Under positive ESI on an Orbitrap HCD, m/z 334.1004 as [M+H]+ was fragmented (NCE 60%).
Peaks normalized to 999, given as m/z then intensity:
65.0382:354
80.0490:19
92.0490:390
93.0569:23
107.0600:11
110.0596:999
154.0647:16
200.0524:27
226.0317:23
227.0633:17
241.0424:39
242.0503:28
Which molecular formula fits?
C19H15N3OS
Any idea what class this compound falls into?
Organoheterocyclic compounds > Thienopyrimidines
Can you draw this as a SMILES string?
Cc1ccc(-c2csc3c(=O)n(Cc4ccccn4)cnc23)cc1
Give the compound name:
7-(4-METHYLPHENYL)-3-[(PYRIDIN-2-YL)METHYL]-3H,4H-THIENO[3,2-D]PYRIMIDIN-4-ONE
